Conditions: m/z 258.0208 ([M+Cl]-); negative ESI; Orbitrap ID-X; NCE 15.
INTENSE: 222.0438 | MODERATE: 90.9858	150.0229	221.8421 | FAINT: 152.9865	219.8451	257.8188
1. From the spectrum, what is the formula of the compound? C7H13NO5S
2. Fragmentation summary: 222.0438 C7H12NO5S-, 150.0229 C4H8NO3S-, 90.9858 C2H3O2S-
3. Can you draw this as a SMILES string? O=C(O)CCS(=O)(=O)N1CCOCC1
